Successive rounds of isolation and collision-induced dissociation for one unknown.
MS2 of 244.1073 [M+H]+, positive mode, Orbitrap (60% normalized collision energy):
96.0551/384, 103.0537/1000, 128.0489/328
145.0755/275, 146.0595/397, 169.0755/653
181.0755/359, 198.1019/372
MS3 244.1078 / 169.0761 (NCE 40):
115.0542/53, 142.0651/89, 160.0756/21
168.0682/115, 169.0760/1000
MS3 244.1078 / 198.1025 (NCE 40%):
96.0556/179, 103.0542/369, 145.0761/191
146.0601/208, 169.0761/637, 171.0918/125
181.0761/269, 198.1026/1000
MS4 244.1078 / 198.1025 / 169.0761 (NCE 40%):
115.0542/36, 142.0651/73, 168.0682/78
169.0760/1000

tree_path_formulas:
C13H14N3O2+, minus CH2O2 gives C12H12N3+, minus CH3N gives C11H9N2+
1. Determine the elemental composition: C13H13N3O2
2. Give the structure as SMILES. O=C(O)C(Cc1ccccc1)Nc1ncccn1
